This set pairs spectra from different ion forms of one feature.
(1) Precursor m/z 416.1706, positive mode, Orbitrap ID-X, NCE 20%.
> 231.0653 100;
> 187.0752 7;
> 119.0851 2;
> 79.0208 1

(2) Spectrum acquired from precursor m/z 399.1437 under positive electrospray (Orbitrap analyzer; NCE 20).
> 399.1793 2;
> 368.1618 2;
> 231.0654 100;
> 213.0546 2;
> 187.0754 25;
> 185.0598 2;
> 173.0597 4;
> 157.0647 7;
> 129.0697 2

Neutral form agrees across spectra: 398.1368 from 416.1706 as [M+NH4]+, 398.1364 from 399.1437 as [M+H]+.
Question: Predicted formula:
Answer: C22H22O7
Question: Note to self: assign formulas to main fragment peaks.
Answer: from the [M+H]+ precursor, 231.0654 C13H11O4+, 187.0754 C12H11O2+, 173.0597 C11H9O2+, 157.0647 C11H9O+
Question: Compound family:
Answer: Lignans, neolignans and related compounds / Lignan lactones
Question: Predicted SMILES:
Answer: COc1cc(C2c3cc4c(cc3CC3COC(=O)C32)OCO4)cc(OC)c1OC
Question: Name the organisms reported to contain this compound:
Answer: Anthriscus sylvestris, Podophyllum peltatum and others
